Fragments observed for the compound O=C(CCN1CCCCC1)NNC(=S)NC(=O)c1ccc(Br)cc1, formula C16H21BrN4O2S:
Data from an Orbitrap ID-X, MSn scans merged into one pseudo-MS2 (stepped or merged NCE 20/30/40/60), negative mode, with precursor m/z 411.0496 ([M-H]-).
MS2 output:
222.950 100
78.919 71
180.113 33
57.975 19
212.085 16
377.061 15
41.998 15
212.966 4
41.014 3
179.945 3
144.032 3
68.001 2
352.065 2
